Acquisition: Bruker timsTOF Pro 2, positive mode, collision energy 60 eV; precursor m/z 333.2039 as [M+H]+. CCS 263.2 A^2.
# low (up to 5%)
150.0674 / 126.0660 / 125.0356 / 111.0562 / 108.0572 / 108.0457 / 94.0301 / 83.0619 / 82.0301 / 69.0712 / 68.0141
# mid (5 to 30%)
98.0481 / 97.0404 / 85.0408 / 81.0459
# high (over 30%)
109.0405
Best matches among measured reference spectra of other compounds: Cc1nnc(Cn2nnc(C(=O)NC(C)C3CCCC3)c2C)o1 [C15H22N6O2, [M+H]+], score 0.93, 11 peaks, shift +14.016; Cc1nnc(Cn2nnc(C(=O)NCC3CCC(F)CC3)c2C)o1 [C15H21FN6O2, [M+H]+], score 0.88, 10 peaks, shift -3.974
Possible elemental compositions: C16H24N6O2 (+1.7 ppm), C21H29FS (-2.3 ppm), C10H26F2N6O4 (-5.2 ppm); 28 CHNOPSFCl formulas within 10 ppm
Assigned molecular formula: C16H24N6O2
Annotate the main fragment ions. 109.0405 C5H5N2O+; 97.0404 C4H5N2O+; 85.0408 C3H5N2O+; 81.0459 C4H5N2+
What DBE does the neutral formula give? 8
Detected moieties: amide, long alkyl chain
Structure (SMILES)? Cc1nnc(Cn2nnc(C(=O)NC3CCCCCCC3)c2C)o1
